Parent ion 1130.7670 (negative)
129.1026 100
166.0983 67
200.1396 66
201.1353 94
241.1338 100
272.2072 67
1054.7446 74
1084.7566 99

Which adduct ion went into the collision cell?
[M+HCOO]-
Identify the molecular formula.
C55H99N13O9
Q: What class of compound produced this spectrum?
Organic Polymers > Polypeptides
Molecular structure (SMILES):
CCCCCCCCCCCCCCCC(=O)NC(CCCCN)C(=O)NC(CCCCN)C(=O)NC(CO)C(=O)NC(CCCN=C(N)N)C(=O)NC(C)C(=O)NC(CC(C)C)C(=O)NC(Cc1ccccc1)C(N)=O
Instrument:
Orbitrap ID-X
Collision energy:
stepped or merged NCE 15/20/60
